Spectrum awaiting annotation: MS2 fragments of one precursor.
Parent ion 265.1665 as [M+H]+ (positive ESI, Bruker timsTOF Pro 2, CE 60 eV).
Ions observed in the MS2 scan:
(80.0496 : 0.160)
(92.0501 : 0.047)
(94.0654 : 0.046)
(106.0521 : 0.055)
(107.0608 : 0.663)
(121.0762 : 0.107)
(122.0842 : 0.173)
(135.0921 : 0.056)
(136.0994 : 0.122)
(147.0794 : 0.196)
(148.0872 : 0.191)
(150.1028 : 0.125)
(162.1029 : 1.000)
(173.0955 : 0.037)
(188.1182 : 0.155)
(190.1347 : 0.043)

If [M+H]+ is correct, the neutral compound is 265.1665 - 1.0073 = 264.1592 Da.
Got 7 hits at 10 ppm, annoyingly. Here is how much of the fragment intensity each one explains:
C10H21FN4O3 -2.1 ppm, 1%
C13H20N4O2 +2.3 ppm, 98%
C13H28OS2 +4.0 ppm, 0%
C12H24O6 +7.3 ppm, 0%
We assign C13H20N4O2, which fits the MS/MS peaks best (+2.3 ppm; RDBE = 6).
Reading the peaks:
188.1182 C11H14N3+, loss of C2H7NO2
162.1029 C9H12N3+, loss of C4H9NO2
150.1028 C8H12N3+, loss of C5H9NO2
148.0872 C8H10N3+, loss of C5H11NO2
122.0842 C7H10N2+, loss of C6H11N2O2
107.0608 C6H7N2+, loss of C7H14N2O2
80.0496 C5H6N+, loss of C8H15N3O2
The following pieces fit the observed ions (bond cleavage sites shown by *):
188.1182 *C1CC(*)N(c2cc(CC)nc(C)n2)C1
150.1028 *CN(*)c1cc(CC)nc(C)n1
148.0872 *CN(*)c1cc(CC)nc(C)n1
122.0842 *c1cc(CC)nc(C)n1
The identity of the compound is CCc1cc(N2CC(OC)CC2C(N)=O)nc(C)n1, formula C13H20N4O2.
